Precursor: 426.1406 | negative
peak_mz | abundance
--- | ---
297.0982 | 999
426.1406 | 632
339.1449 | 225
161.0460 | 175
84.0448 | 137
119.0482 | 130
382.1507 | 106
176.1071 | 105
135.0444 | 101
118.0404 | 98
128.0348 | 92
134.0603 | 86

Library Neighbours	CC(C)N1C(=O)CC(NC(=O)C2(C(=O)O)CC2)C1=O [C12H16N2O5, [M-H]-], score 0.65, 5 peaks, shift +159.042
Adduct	[M-H]-
Neutral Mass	427.1492
Formula	C20H21N5O6
Class	Amino acids, peptides, and analogues
Smiles	Nc1nc(=O)c2c(CCc3ccc(C(=O)NC(CCC(=O)O)C(=O)O)cc3)c[nH]c2[nH]1
Name	(2S)-2-[[4-[2-(4-hydroxy-2-imino-1,7-dihydropyrrolo[2,3-d]pyrimidin-5-yl)ethyl]benzoyl]amino]pentanedioic acid
Instrument	Orbitrap ID-X
Collision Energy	merged NCE 20/30/60
